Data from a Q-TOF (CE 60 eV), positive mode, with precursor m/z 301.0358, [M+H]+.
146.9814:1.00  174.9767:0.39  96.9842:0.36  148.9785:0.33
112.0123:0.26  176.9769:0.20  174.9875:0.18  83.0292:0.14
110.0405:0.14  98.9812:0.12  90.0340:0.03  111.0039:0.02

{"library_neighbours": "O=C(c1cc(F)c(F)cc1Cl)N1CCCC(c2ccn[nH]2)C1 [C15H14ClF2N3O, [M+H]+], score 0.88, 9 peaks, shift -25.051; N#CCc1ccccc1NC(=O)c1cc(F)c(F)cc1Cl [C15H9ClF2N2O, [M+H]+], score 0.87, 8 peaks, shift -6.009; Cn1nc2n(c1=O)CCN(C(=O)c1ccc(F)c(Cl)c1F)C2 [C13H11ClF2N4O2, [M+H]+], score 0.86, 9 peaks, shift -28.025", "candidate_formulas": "C13H13FO3S2 (-1.6 ppm), C13H8ClF3N2O (+2.7 ppm), C8H13F5O2S2 (+2.7 ppm), C10H8F4O6 (+9.4 ppm); 70 CHNOPSFCl formulas within 10 ppm", "formula": "C13H8ClF3N2O", "smiles": "O=C(NCc1ncccc1F)c1ccc(F)c(Cl)c1F"}
